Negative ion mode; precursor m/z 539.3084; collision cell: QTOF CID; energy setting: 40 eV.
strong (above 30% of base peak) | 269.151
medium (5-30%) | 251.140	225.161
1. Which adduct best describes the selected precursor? [2M-H]-
2. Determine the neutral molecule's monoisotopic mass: 270.1580
3. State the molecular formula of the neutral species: C13H22N2O4
4. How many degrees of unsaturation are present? 4
5. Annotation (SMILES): CN1CC(NC(=O)CC(C)(C)CC(=O)O)CCC1=O
